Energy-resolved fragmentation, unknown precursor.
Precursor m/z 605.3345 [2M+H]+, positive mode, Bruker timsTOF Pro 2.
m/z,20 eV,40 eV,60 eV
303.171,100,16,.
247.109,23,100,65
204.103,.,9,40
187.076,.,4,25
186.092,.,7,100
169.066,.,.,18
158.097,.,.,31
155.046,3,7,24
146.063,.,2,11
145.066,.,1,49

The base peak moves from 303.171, C17H23N2O3+, at the lowest energy to 186.092, C12H12NO+, at the highest.
Identify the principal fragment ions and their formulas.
303.171 C17H23N2O3+, 247.109 C13H15N2O3+, 204.103 C12H14NO2+, 187.076 C12H11O2+, 186.092 C12H12NO+, 169.066 C12H9O+, 158.097 C11H12N+, 155.046 C6H7N2O3+
Chemical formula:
C17H22N2O3
Structure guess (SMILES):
CC1=C(C(=O)OC(C)(C)C)C(c2ccc(C)cc2)NC(=O)N1
